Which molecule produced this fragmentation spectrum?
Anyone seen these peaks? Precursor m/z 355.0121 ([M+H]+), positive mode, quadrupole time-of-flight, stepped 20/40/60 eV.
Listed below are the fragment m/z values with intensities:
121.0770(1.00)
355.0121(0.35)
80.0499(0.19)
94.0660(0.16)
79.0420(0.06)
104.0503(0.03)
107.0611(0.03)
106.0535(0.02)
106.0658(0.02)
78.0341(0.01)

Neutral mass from [M+H]+: 355.0121 - 1.0073 = 354.0048 Da.
Allowing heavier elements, C14H15BrN2O2S fits at +3.0 ppm (RDBE 8).
Identify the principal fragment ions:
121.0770 C7H9N2+, loss of C7H7BrO2S
94.0660 C6H8N+, loss of C8H8BrNO2S
80.0499 C5H6N+, loss of C9H10BrNO2S
79.0420 C5H5N+, loss of C9H11BrNO2S
Bond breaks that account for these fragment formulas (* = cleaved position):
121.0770 *NC(C)c1ccncc1
94.0660 *C(*)c1ccncc1
80.0499 *c1ccncc1
79.0420 *c1ccncc1
Hence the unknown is Cc1cc(Br)cc(S(=O)(=O)NC(C)c2ccncc2)c1, corresponding to C14H15BrN2O2S.
